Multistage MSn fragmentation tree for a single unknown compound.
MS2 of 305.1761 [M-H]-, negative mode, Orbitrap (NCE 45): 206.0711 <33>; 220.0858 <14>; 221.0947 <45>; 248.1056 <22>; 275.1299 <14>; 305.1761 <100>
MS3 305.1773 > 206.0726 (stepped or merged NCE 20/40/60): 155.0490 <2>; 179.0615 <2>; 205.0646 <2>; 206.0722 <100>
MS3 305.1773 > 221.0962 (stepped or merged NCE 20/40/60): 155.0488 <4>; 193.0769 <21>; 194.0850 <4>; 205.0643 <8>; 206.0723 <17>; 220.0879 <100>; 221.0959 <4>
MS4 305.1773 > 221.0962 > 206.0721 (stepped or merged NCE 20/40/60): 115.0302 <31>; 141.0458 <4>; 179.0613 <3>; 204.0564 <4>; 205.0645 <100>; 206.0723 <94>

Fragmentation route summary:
C19H21N4- -(C6H13N)-> C13H8N3-
C19H21N4- -(C5H10N)-> C14H11N3- -(CH3)-> C13H8N3-
Based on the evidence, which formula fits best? C19H22N4. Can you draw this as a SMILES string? CCCc1cc(NC(C)CC)n2c(nc3ccccc32)c1C#N.
